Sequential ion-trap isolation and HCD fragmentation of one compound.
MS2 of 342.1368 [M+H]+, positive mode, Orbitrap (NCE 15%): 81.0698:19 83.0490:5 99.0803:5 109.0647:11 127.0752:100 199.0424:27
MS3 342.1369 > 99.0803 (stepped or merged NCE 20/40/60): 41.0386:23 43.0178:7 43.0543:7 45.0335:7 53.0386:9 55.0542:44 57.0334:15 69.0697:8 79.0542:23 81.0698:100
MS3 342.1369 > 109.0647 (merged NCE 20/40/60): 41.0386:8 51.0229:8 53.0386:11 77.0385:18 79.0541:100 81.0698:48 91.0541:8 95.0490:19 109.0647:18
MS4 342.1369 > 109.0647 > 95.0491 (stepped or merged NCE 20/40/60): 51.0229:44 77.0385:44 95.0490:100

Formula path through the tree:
C16H24NO5S+ -(C10H13NO4S)-> C6H11O+
C16H24NO5S+ -(C9H15NO4S)-> C7H9O+ -(CH2)-> C6H7O+
Formula	C16H23NO5S
Smiles	COc1ccc(S(=O)(=O)NC(=O)C2CCCOCC2)c(C)c1C
